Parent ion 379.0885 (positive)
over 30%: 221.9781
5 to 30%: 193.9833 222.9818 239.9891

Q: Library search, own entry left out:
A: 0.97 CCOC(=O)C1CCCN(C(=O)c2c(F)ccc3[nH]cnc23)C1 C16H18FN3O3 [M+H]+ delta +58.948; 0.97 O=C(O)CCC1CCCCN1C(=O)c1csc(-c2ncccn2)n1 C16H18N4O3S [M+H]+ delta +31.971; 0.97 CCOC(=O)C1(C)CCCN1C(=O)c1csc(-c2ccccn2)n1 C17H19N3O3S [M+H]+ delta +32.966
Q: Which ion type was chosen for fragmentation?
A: [M+H]+
Q: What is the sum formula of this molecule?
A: C18H19ClN2O3S
Q: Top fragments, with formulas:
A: 221.9781 C10H5ClNOS+; 193.9833 C9H5ClNS+
Q: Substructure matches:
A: carboxylic acid; amide; benzene ring; piperidine; thiazole; aryl chloride
Q: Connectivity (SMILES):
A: O=C(O)CCC1CCCN(C(=O)c2csc(-c3ccccc3Cl)n2)C1
Q: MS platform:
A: Bruker timsTOF Pro 2
Q: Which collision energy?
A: 40 eV
Q: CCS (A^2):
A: 185.8
